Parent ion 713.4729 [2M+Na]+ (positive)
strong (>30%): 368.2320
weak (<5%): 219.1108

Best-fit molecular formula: C20H31N3O2. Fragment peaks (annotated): 368.2320 C20H31N3NaO2+. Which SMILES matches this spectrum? CCc1ccc(CN(C)C(=O)NCCC(=O)N2CCCCCC2)cc1. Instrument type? Bruker timsTOF Pro 2. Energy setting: 40 eV. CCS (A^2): 271.6.
